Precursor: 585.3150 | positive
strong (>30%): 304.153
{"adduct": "[2M+Na]+", "formula": "C15H23NO4", "fragments": "304.153 C15H23NNaO4+", "instrument": "Bruker timsTOF Pro 2", "collision_energy": "60 eV", "ccs": "231.6"}
